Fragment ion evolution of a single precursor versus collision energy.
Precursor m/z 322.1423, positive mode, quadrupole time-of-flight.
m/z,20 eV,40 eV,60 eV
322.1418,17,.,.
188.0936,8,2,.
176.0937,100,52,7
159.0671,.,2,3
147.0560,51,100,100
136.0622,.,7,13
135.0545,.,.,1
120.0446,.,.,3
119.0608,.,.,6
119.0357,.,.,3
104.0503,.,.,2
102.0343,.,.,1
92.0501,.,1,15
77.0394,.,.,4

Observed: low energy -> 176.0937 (C8H10N5+) base peak; high energy -> 147.0560 (C8H7N2O+) base peak.
Q: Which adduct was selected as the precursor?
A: [M+H]+
Q: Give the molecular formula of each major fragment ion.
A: 176.0937 C8H10N5+; 147.0560 C8H7N2O+; 136.0622 C5H6N5+
Q: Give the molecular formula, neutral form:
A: C16H15N7O
Q: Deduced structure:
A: O=c1[nH]c2ccc(CNc3ncnc4c3ncn4C3CC3)cc2[nH]1
